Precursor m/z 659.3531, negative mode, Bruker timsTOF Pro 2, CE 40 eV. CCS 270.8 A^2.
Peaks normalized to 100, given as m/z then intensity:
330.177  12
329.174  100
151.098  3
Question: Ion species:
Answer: [2M-H]-
Question: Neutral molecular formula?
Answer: C16H22N6O2
Question: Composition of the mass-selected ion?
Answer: C32H43N12O4-
Question: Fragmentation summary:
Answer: 329.174 C16H21N6O2-; 151.098 C7H11N4-
Question: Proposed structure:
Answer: Cc1nc(C2CCN(C(=O)c3c[nH]nc3C3CCOCC3)C2)n[nH]1
